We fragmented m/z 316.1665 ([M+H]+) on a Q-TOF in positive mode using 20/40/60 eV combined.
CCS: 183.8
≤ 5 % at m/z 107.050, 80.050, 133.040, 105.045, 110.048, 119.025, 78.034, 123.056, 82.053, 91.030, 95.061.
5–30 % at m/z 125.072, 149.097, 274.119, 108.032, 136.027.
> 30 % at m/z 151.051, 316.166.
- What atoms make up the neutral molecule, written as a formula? C17H21N3O3
- Structure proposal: CC(C)Oc1cccc(CNC(=O)Nc2ccc(=O)n(C)c2)c1
